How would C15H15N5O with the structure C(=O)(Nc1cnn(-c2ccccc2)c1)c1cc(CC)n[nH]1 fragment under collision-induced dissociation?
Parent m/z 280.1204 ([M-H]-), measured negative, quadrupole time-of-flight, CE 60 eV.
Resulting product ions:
65.0150 999 C3HN2-
80.0379 779 C4H4N2-
92.0512 217
95.0617 946 C5H7N2-
102.0351 536
105.0336 304
116.0494 118
117.0443 78
120.0581 415 C6H6N3-
122.0513 76
129.0441 150
131.0622 131
141.0458 474 C9H5N2-
155.0132 67
161.0584 65
CCS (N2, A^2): 172.7
